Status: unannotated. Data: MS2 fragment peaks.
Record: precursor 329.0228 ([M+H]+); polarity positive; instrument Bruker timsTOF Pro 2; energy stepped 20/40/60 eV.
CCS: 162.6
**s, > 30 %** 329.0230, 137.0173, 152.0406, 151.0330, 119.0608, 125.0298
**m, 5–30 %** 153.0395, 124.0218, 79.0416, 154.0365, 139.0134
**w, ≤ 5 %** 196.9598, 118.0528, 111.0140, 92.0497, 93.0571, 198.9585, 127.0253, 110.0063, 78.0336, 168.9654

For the [M+H]+ case the neutral comes to 329.0228 - 1.0073 = 328.0155 Da.
Elemental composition C13H10F2N2O2S2 (+1.1 ppm, RDBE 9), picked from 116 formulas within 10 ppm.
Peak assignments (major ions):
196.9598 C7H3NO2S2+, loss of C6H8F2N
152.0406 C7H8N2S+, loss of C6H3F2O2S
137.0173 C6H5N2S+, loss of C7H6F2O2S
125.0298 C6H7NS+, loss of C7H4F2NO2S
124.0218 C6H6NS+, loss of C7H5F2NO2S
119.0608 C7H7N2+, loss of C6H4F2O2S2
118.0528 C7H6N2+, loss of C6H5F2O2S2
79.0416 C5H5N+, loss of C8H6F2NO2S2
Structural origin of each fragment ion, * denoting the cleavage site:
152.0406 *N1CCSc2ccncc21
125.0298 *CSc1ccncc1*
124.0218 *CSc1ccncc1*
79.0416 *c1ccncc1*
Formula C13H10F2N2O2S2 - structure O=S(=O)(c1ccc(F)cc1F)N1CCSc2ccncc21.
